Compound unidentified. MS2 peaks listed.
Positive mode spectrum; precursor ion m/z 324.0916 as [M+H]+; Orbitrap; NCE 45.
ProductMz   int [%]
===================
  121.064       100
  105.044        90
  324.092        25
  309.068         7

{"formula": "C16H13N5OS", "smiles": "COc1ccc(Cc2nn3c(-c4cccnc4)nnc3s2)cc1"}
